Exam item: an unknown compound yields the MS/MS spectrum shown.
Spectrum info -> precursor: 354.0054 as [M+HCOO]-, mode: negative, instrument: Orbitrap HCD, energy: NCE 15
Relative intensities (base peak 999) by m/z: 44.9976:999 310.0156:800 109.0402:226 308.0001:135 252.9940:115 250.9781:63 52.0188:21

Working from [M+HCOO]-: M = 354.0054 - 44.9982 = 309.0072 Da.
Elemental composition C13H9Cl2N3O2 (0.0 ppm, RDBE 10), picked from 34 formulas within 5 ppm.
Fragment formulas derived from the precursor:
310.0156 C13H10Cl2N3O2-, loss of CO2
308.0001 C13H8Cl2N3O2-, loss of formic acid from the adduct (CH2O2)
252.9940 C11H7Cl2N2O-, loss of C3H3NO3
250.9781 C11H5Cl2N2O-, loss of C3H5NO3
109.0402 C5H5N2O-, loss of C9H5Cl2NO3
This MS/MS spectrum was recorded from Cn1c(=O)c(C#N)cn(Cc2ccc(Cl)c(Cl)c2)c1=O, which has the formula C13H9Cl2N3O2.
